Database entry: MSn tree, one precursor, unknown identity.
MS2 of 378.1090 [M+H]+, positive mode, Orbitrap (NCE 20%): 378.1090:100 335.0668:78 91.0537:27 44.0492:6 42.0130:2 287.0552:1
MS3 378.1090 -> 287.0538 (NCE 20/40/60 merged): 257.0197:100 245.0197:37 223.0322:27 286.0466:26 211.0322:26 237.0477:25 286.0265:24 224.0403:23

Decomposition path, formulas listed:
C21H20N3S2+ -(C7H7)-> C14H13N3S2+
Write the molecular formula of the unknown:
C21H19N3S2
Report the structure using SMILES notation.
CN1CCc2nc(SCc3ccccc3)c(C#N)c(-c3cccs3)c2C1
